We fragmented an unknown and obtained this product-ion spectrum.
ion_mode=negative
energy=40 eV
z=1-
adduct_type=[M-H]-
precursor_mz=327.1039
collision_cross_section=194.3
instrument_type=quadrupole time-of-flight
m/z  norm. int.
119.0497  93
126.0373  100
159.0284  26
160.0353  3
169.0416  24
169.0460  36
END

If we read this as [M-H]-, the neutral should be 327.1039 + 1.0073 = 328.1112 Da.
10 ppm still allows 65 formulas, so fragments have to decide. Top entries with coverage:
C10H19F2N4O4P -0.1 ppm, 100%
C9H15F3N6O4 +1.5 ppm, 100%
C15H16N6OS +1.7 ppm, 100%
C12H14F2N6O3 +5.0 ppm, 100%
Fragment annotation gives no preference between C15H16N6OS and C9H15F3N6O4; C15H16N6OS is the formula (+1.7 ppm, RDBE 11).
With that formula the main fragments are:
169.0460 C7H9N2OS-, loss of C8H6N4
126.0373 C6H8NS-, loss of C9H7N5O
119.0497 C8H7O-, loss of C7H8N6S
So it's CCCc1ncc(C(=O)NCc2ccc(-c3nnn[nH]3)cc2)s1, which fits C15H16N6OS.
